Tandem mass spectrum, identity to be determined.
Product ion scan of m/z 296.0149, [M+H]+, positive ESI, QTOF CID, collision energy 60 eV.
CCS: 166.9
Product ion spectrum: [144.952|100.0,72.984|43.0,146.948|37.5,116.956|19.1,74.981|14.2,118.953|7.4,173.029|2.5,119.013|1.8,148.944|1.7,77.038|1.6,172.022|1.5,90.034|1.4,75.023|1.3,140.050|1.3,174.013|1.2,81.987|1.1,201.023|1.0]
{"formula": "C13H10ClNO3S", "groups": "ester; amide; methoxy; benzene ring; thiophene; aryl chloride", "smiles": "c1(Cl)ccc(C(=O)Nc2cccc(C(=O)OC)c2)s1"}
